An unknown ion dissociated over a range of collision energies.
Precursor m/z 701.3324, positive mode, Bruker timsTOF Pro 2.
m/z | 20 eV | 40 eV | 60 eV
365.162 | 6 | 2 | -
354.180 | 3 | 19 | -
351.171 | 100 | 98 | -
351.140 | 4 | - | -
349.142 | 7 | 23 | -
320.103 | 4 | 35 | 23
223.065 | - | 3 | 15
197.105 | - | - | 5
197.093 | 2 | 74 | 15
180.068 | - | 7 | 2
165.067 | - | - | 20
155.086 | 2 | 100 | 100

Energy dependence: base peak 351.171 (C21H23N2O3+) at low CE -> 155.086 (C12H11+) at high CE.
Give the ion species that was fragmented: [2M+H]+. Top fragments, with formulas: 351.171 C21H23N2O3+; 197.093 C9H13N2O3+; 165.067 C8H9N2O2+; 155.086 C12H11+. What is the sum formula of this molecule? C21H22N2O3. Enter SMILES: COC(=O)c1[nH]c(C)c(C(=O)NC(C)c2ccc3ccccc3c2)c1C.
